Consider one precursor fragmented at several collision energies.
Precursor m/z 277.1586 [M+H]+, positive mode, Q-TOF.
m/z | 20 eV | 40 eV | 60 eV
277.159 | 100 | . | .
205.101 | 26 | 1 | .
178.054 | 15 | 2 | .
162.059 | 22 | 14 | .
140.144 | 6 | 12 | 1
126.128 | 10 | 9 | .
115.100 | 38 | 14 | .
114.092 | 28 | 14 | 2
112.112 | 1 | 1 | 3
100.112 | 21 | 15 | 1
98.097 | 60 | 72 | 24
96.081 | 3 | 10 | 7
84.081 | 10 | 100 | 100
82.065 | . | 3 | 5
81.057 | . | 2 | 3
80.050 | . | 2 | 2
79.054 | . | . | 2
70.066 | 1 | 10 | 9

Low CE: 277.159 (C12H25N2O3S+) most intense. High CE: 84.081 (C5H10N+) most intense.
{"formula": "C12H24N2O3S", "smiles": "CC1(C)CN(S(=O)(=O)N2CCCCCC2)CCO1", "name": "1-[(2,2-dimethylmorpholin-4-yl)sulfonyl]azepane"}
